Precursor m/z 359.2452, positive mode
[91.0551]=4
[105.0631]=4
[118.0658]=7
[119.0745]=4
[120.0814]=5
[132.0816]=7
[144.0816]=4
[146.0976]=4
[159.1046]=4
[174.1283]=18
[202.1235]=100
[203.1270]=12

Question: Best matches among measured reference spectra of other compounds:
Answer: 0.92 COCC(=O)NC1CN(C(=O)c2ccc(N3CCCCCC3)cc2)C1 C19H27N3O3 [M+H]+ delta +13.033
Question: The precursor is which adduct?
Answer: [M+H]+
Question: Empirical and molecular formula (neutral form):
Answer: C20H30N4O2
Question: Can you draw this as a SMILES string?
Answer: CNC(=O)NC1CCN(C(=O)c2ccc(N3CCCCCC3)cc2)CC1
Question: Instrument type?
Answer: Bruker timsTOF Pro 2
Question: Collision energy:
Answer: 60 eV
Question: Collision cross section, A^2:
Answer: 197.1
